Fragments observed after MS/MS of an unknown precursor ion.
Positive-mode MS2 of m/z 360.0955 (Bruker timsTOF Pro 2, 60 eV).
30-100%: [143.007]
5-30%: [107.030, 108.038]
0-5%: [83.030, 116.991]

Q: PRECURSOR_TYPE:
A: [M+H]+
Q: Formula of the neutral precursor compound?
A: C15H19ClFN3O2S
Q: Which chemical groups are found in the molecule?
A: tertiary amine; nitrile; sulfonamide; benzene ring; piperazine; aryl fluoride; aryl chloride
Q: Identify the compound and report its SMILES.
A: C1CN(Cc2ccc(F)cc2Cl)CCN1S(=O)(=O)CCCC#N
